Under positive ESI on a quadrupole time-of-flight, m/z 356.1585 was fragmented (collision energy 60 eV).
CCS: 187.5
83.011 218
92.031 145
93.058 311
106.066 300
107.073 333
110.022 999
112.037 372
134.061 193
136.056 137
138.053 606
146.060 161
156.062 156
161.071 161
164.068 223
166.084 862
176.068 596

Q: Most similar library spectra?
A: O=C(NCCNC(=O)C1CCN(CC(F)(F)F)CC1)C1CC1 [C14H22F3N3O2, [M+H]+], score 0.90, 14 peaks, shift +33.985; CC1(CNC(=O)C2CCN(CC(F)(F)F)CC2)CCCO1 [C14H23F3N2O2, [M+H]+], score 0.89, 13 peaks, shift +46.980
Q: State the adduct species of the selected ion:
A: [M+H]+
Q: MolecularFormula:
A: C17H20F3N3O2
Q: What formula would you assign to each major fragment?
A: 176.068 C8H9F3N+, 166.084 C7H11F3N+, 138.053 C5H7F3N+, 112.037 C3H5F3N+, 110.022 C3H3F3N+
Q: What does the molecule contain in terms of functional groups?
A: amide, lactam, tertiary amine, benzene ring, piperidine, trifluoromethyl
Q: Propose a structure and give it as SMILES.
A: O=C1CCc2ccc(NC(=O)C3CCN(CC(F)(F)F)CC3)cc2N1
